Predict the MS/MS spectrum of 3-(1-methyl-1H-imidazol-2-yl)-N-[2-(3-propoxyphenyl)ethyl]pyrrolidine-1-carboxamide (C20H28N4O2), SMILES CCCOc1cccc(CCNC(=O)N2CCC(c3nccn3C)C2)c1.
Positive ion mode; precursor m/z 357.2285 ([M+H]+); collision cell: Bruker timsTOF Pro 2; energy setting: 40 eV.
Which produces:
83.061 3 = C4H7N2+
95.061 4 = C5H7N2+
96.068 3 = C5H8N2+
120.068 3 = C7H8N2+
121.072 5
122.084 5 = C7H10N2+
123.092 13 = C7H11N2+
133.076 11 = C8H9N2+
135.092 36 = C8H11N2+
152.118 18 = C8H14N3+
178.098 100 = C9H12N3O+
CCS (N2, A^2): 180.7
